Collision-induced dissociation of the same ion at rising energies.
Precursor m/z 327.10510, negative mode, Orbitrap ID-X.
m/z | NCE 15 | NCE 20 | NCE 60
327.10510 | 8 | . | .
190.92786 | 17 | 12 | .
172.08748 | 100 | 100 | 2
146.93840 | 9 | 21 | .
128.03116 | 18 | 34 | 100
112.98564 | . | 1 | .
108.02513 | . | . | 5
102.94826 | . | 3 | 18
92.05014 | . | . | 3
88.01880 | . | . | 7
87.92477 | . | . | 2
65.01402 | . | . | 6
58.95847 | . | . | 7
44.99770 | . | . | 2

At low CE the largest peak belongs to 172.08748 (C10H10N3-); by high CE, 128.03116 (C6H4F2N-) is largest.
{"adduct": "[M-H]-", "formula": "C17H14F2N4O", "smiles": "Cc1cc(NC(=O)Nc2ccc(F)c(F)c2)n(-c2ccccc2)n1"}
